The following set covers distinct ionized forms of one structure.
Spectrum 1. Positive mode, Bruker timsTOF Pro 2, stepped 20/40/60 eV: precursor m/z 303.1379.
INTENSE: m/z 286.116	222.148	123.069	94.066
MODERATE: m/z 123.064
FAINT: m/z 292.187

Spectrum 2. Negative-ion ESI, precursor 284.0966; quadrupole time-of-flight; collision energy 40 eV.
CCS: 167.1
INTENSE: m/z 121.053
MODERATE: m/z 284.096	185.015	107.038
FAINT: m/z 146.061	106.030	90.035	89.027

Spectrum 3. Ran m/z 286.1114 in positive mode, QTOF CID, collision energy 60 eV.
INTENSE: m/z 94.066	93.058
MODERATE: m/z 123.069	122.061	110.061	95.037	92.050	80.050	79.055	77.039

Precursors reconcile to 285.1041 from 303.1379 as [M+NH4]+; 285.1039 from 284.0966 as [M-H]-; 285.1041 from 286.1114 as [M+H]+.
What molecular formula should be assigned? C13H19NO4S. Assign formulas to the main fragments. from the [M+H]+ precursor, 123.069 C7H9NO+; 94.066 C6H8N+; 93.058 C6H7N+; 80.050 C5H6N+; 77.039 C6H5+. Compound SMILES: COc1cccc(NS(=O)(=O)CC2CCCCO2)c1.
